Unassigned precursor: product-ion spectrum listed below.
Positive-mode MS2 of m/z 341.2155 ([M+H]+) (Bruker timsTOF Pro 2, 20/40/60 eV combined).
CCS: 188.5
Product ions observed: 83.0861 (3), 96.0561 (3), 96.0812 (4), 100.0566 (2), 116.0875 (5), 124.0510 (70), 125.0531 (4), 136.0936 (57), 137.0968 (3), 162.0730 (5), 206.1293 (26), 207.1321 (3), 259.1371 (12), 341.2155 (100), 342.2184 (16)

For [M+H]+ the neutral molecule weighs 341.2155 - 1.0073 = 340.2082.
There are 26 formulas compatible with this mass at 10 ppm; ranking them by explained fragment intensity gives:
C17H26F2N4O +2.2 ppm, 88%
C12H24N10O2 -0.4 ppm, 55%
C16H28N4O4 -8.3 ppm, 51%
C15H31F2N2O2P -2.6 ppm, 37%
Unlike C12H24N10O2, C17H26F2N4O can explain m/z 116.0875, namely as C6H11FN+.
On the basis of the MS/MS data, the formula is C17H26F2N4O (+2.2 ppm; 6 rings and double bonds).
Interpreting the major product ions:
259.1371 C11H17F2N4O+, loss of C6H10
206.1293 C11H16N3O+, loss of C6H11F2N
162.0730 C7H10F2NO+, loss of C10H17N3
136.0936 C6H12F2N+, loss of C11H15N3O
124.0510 C5H6N3O+, loss of C12H21F2N
Pretty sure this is Cc1cc(NC(=O)N2CCC(C(F)F)CC2)nn1C1CCCCC1 - formula checks out as C17H26F2N4O.
